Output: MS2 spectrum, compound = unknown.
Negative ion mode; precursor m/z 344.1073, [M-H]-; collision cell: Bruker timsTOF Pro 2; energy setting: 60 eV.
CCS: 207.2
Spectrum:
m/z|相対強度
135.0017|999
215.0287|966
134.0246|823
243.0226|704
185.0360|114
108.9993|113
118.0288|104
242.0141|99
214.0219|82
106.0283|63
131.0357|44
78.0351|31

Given [M-H]-, one obtains M = 344.1073 + 1.0073 = 345.1146 Da.
At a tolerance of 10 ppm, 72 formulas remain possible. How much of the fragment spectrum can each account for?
C17H19N3O3S -0.4 ppm, 100%
C12H20ClN7OS +2.1 ppm, 100%
C11H20N7O2PS +2.6 ppm, 100%
C10H16FN9O2S +4.1 ppm, 100%
C15H24NO4PS -5.2 ppm, 100%
Candidate C17H19N3O3S preferred (-0.4 ppm, RDBE 10); candidates such as C12H20ClN7OS achieve the same coverage only with more heteroatom kinds.
Observed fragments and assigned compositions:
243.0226 C12H7N2O2S-, loss of C5H11NO
242.0141 C12H6N2O2S-, loss of C5H12NO
215.0287 C11H7N2OS-, loss of C6H11NO2
135.0017 C6H3N2S-, loss of C11H15NO3
134.0246 C7H4NO2-, loss of C10H14N2OS
131.0357 C8H5NO-, loss of C9H13N2O2S
118.0288 C7H4NO-, loss of C10H14N2O2S
108.9993 C5H3NS-, loss of C12H15N2O3
106.0283 C6H4NO-, loss of C11H14N2O2S
Proposed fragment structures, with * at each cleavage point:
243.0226 *Oc1ccc(NC(=O)c2ccc(S*)nc2)cc1
242.0141 *Oc1ccc(NC(=O)c2ccc(S*)nc2)cc1
134.0246 *Oc1ccc(NC(*)=O)cc1
118.0288 *C(=O)Nc1ccc(*)cc1
So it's CCSc1ccc(C(=O)Nc2ccc(OCC(=O)NC)cc2)cn1, which fits C17H19N3O3S.
